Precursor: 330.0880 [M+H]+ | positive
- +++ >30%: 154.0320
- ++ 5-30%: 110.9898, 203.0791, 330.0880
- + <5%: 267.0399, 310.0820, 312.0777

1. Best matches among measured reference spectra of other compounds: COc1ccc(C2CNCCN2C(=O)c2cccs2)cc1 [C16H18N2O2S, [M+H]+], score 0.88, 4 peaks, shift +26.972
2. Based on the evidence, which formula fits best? C14H14F3N3OS
3. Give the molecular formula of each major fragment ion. 203.0791 C9H10F3N2+, 154.0320 C7H8NOS+, 110.9898 C5H3OS+
4. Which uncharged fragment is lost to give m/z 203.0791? C5H5NOS
5. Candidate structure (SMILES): O=C(NCCn1nc(C(F)(F)F)cc1C1CC1)c1ccsc1
6. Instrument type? Orbitrap ID-X
7. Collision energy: NCE 20%
